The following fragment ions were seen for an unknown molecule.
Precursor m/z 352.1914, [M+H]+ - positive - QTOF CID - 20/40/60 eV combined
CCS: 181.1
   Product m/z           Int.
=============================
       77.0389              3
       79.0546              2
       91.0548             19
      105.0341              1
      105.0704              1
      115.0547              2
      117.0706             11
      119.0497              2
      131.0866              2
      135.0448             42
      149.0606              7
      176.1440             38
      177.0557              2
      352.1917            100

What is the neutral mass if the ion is [M+H]+? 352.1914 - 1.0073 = 351.1841 Da.
37 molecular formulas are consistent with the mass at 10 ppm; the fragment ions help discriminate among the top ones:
C19H26FNO4 -1.3 ppm, 100%
C22H25NO3 +1.9 ppm, 100%
C17H26ClN5O +4.4 ppm, 98%
C16H26N5O2P +4.9 ppm, 98%
C19H29NO3S -7.7 ppm, 100%
Candidate C22H25NO3 preferred (+1.9 ppm, RDBE 11); candidates such as C19H26FNO4 achieve the same coverage only with more heteroatom kinds.
Subformula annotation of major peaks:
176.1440 C12H18N+, loss of C10H8O3
149.0606 C9H9O2+, loss of C13H17NO
135.0448 C8H7O2+, loss of C14H19NO
117.0706 C9H9+, loss of C13H17NO3
91.0548 C7H7+, loss of C15H19NO3; benzyl/tropylium
Fragment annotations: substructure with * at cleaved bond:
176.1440 *N1CCCC1CCc1ccccc1
149.0606 *CCc1cccc2c1OCO2
135.0448 *Cc1cccc2c1OCO2
117.0706 *C(*)CCc1ccccc1
It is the C22H25NO3 compound drawn as O=C(CCc1cccc2c1OCO2)N1CCCC1CCc1ccccc1.
